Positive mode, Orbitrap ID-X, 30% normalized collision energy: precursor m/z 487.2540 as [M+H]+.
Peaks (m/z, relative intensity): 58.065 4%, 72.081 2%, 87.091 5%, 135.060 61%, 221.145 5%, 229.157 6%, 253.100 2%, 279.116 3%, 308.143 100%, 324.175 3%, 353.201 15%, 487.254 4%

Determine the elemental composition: C26H35FN4O2S. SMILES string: CN(C)C1CN(C2CCc3cccc(F)c32)CC1c1ccc(N2CCN(S(C)(=O)=O)CC2)cc1.
